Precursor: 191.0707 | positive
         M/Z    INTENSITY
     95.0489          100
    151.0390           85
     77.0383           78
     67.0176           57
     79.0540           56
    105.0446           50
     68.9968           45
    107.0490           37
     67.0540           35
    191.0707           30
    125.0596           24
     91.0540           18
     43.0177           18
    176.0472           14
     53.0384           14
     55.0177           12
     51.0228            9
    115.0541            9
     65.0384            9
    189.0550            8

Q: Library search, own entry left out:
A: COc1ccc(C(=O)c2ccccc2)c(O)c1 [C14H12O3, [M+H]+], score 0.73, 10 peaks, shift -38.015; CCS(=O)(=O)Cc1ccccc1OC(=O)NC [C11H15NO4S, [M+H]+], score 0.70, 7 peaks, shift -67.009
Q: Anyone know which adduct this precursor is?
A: [M+H]+
Q: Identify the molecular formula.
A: C11H10O3
Q: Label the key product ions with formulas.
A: 176.0472 C10H8O3+, 115.0541 C9H7+, 77.0383 C6H5+
Q: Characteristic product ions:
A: 77.0383 = phenyl
Q: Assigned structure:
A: Cc1cc2c(C)cc(O)cc2c(=O)o1
Q: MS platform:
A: Orbitrap ID-X
Q: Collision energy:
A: NCE 60%
